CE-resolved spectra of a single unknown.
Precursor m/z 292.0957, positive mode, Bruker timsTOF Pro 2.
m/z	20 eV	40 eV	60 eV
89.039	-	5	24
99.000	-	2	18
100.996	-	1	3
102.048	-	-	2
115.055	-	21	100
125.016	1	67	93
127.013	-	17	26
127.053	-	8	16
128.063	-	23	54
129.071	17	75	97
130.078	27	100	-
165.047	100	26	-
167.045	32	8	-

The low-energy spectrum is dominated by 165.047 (C10H10Cl+), the high-energy spectrum by 115.055 (C9H7+).
Ionization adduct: [M+H]+. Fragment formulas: 165.047 C10H10Cl+; 130.078 C10H10+; 129.071 C10H9+; 128.063 C10H8+; 127.053 C10H7+; 125.016 C7H6Cl+; 115.055 C9H7+; 89.039 C7H5+. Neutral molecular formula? C13H14ClN5O. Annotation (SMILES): c1nnnn1CC(=O)NC(c1ccc(Cl)cc1)C1CC1.
